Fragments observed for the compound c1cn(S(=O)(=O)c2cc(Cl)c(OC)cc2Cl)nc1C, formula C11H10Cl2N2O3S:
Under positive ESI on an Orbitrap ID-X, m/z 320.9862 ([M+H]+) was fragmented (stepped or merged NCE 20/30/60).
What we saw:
Dominant [above 30% of base peak] | 190.9659, 192.9815, 238.9327 [C7H5Cl2O3S+]
Intermediate [5-30%] | 75.0228, 112.0073, 112.9788, 129.0100, 139.0057, 140.9737, 158.0127, 159.9477 [C6H2Cl2O+], 202.9772
